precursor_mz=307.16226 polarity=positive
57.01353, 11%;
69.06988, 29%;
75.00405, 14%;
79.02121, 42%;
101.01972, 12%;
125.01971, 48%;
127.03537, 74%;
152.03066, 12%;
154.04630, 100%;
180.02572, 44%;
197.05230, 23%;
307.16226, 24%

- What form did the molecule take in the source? [M+H]+
- Identify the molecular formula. C17H20F2N2O
- Functional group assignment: amide, benzene ring, indole, aryl fluoride
- Elucidated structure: CC1(C)CCC(NC(=O)c2cc3c(F)cc(F)cc3[nH]2)CC1
- Instrument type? Orbitrap ID-X, MSn scans merged into one pseudo-MS2
- Collision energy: stepped or merged NCE 20/30/40/60
